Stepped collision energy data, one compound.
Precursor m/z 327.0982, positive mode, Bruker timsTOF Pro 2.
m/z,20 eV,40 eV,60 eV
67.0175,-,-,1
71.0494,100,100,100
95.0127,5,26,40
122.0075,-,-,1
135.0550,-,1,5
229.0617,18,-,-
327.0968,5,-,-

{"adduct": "[M+H]+", "formula": "C17H14N2O5", "smiles": "O=C(Oc1cccc(-c2noc(C3CCCO3)n2)c1)c1ccoc1", "name": "3-[5-(oxolan-2-yl)-1,2,4-oxadiazol-3-yl]phenyl furan-3-carboxylate"}
